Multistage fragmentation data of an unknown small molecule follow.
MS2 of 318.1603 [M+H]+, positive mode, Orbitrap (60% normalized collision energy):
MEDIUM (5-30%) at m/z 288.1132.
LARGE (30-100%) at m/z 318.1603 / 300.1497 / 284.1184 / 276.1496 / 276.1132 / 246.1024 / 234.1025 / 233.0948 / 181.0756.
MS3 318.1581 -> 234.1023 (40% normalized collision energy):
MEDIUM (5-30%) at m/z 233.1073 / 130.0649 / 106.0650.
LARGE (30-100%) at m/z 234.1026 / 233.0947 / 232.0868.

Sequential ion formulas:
C20H20N3O+ -(C5H8O)-> C15H12N3+
- Top-ranked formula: C20H19N3O
- 2D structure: CC1(C)CC(=O)c2c(nn(-c3ccccc3)c2-c2cccnc2)C1
